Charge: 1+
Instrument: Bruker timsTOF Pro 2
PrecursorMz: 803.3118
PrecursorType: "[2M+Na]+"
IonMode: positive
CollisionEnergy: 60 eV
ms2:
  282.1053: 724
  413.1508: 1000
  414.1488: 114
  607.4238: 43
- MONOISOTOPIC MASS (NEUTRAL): 390.1627
- Which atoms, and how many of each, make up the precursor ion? C42H44N12NaS2+
- Empirical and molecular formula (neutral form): C21H22N6S
- Inferred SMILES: Cc1ccc(-c2csc3ncnc(NCCn4cnnc4C4CC4)c23)cc1C
